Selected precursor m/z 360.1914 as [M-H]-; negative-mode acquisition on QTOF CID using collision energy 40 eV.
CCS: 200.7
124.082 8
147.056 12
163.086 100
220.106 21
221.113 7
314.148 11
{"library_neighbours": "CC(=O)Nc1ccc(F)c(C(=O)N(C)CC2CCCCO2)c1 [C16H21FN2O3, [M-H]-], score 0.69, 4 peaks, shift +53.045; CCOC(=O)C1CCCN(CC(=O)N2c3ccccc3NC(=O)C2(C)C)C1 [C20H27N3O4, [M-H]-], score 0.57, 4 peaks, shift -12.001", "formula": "C19H27N3O4", "precursor_ion": "C19H26N3O4-", "fragments": "314.148 C17H20N3O3-, 163.086 C9H11N2O-, 147.056 C8H7N2O-", "name": "ethyl 1-({[4-(dimethylcarbamoyl)phenyl]carbamoyl}methyl)piperidine-3-carboxylate", "smiles": "CCOC(=O)C1CCCN(CC(=O)Nc2ccc(C(=O)N(C)C)cc2)C1"}
